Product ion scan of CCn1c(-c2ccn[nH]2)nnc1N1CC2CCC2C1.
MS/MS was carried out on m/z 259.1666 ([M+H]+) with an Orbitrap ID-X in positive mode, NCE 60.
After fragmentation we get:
large:
151.0728,163.0729 [C6H7N6+],189.0885 [C8H9N6+],203.1042 [C9H11N6+]
medium:
58.0400,79.0542 [C6H7+],81.0448 [C4H5N2+],81.0699 [C6H9+],94.0400 [C4H4N3+],96.0557 [C4H6N3+],201.0886 [C9H9N6+],231.1356 [C11H15N6+]
